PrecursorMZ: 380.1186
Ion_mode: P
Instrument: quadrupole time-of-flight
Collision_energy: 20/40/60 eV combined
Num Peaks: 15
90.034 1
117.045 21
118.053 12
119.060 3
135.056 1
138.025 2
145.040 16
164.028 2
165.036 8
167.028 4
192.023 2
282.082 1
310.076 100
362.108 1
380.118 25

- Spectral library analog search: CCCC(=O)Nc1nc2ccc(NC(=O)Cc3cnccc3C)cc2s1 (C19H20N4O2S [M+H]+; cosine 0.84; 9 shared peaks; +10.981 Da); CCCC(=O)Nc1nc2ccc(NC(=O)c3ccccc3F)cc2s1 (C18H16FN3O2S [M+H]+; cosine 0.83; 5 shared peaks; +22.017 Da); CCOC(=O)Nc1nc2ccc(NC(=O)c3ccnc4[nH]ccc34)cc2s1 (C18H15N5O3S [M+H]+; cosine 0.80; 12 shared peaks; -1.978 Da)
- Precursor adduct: [M+H]+
- State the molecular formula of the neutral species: C19H17N5O2S
- Assigned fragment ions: 310.076 C15H12N5OS+; 145.040 C8H5N2O+; 119.060 C7H7N2+; 118.053 C7H6N2+; 117.045 C7H5N2+
- 2D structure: CCCC(=O)Nc1nc2ccc(NC(=O)c3ccnc4[nH]ccc34)cc2s1
- Putative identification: N-(2-butanamido-1,3-benzothiazol-6-yl)-1H-pyrrolo[2,3-b]pyridine-4-carboxamide
